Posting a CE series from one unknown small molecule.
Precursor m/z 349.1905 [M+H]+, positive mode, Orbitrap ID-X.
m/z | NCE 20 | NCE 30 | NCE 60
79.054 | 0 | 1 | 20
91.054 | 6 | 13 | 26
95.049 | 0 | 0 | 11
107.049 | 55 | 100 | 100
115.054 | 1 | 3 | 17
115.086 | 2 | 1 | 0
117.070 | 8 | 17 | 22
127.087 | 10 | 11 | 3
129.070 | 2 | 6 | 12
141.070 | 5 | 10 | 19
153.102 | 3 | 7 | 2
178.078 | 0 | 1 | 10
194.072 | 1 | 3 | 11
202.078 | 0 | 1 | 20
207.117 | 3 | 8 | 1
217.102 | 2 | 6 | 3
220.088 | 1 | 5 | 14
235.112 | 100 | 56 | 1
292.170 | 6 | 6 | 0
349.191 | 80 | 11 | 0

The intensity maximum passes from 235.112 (C17H15O+) at low energy to 107.049 (C7H7O+) at high energy.
Key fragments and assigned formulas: 235.112 C17H15O+; 220.088 C16H12O+; 202.078 C16H10+; 194.072 C14H10O+; 141.070 C11H9+; 129.070 C10H9+; 127.087 C6H11N2O+; 117.070 C9H9+. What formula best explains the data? C22H24N2O2. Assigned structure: CN(CCC=C1c2ccccc2COc2ccccc21)C1CCNC1=O.
